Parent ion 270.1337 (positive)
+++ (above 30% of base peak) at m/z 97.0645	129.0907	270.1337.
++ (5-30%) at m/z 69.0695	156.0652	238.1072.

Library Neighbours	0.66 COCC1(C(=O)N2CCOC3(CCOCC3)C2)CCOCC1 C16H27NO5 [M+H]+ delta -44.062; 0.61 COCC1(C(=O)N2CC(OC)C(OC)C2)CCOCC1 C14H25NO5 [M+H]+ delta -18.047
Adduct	[M+H]+
Formula	C13H19NO5
Fragments	238.1072 C12H16NO4+, 156.0652 C7H10NO3+, 129.0907 C7H13O2+, 97.0645 C6H9O+, 69.0695 C5H9+
Class	Hydropyridines
Groups	alcohol; methoxy; pyridine
Smiles	COC(O)(CC(C)C)C1Oc2cc(C)[nH]c(=O)c2O1
Instrument	Orbitrap ID-X
Collision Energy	NCE 15%
